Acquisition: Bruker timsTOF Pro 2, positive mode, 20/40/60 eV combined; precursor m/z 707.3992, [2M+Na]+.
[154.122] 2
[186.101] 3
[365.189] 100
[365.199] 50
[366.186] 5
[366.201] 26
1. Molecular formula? C19H26N4O2
2. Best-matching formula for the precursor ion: C38H52N8NaO4+
3. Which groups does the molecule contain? amide; benzene ring
4. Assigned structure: CCCOc1ccc(C(=O)NCCc2nnc3n2CCCCC3)cc1
